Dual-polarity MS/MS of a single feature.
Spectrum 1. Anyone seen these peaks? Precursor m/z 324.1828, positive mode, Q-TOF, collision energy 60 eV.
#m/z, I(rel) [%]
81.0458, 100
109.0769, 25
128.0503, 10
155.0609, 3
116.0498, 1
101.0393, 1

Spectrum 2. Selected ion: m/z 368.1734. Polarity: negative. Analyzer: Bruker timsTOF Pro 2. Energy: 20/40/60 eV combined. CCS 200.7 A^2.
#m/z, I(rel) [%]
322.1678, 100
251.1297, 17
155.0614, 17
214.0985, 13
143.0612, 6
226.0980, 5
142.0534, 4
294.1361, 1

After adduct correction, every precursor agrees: 323.1755 from 324.1828 as [M+H]+, 323.1752 from 368.1734 as [M+HCOO]-.
State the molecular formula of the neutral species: C18H21N5O. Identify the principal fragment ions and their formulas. from the [M+HCOO]- precursor, 322.1678 C18H20N5O-, 251.1297 C15H15N4-, 214.0985 C12H12N3O-, 155.0614 C10H7N2-, 143.0612 C9H7N2-. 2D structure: CCNC(=O)c1cc(NCc2ccnn2CC)nc2ccccc12.
